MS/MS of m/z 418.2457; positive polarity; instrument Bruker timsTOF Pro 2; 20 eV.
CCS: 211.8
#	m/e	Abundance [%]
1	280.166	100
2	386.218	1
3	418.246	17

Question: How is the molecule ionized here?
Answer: [M+H]+
Question: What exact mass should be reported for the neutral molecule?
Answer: 417.2376
Question: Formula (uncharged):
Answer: C21H31N5O4
Question: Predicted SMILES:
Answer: COC1(c2nc(C3CCOCC3)no2)CCN(Cc2nc(C3CCCC3)no2)CC1
